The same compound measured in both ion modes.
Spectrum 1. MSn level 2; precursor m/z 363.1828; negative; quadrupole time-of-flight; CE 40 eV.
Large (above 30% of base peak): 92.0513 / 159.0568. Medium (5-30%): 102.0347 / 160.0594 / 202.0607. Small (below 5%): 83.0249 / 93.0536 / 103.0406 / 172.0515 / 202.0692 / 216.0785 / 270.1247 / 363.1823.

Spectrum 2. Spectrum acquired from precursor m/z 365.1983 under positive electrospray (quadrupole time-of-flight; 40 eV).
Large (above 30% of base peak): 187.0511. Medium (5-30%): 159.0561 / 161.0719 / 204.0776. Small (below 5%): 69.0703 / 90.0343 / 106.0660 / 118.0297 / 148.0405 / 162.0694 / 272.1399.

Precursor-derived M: 364.1901 from 363.1828 as [M-H]-, 364.1910 from 365.1983 as [M+H]+.
Question: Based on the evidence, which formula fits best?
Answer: C21H24N4O2
Question: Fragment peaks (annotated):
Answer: from the [M-H]- precursor, 202.0607 C10H8N3O2-; 159.0568 C9H7N2O-; 102.0347 C7H4N-; 92.0513 C6H6N-; 83.0249 C3H3N2O-
Question: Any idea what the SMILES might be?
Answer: N(c1ccccc1)C(CNC(=O)c1cccc(-c2nnc(C)o2)c1)C(C)C
